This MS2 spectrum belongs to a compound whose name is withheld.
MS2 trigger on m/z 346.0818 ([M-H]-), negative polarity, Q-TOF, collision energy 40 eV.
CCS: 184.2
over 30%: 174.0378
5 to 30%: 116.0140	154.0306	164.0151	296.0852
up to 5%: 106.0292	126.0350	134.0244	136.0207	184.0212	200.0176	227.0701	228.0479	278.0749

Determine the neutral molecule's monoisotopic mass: 347.0893. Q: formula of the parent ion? C14H12F4N3O3-. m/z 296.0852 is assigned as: C13H12F2N3O3-. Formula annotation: C14H13F4N3O3. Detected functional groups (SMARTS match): amide; benzene ring; imidazole. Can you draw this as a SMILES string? C(C)(C(=O)Nc1ccc(OC(F)F)cc1OC(F)F)n1ccnc1.
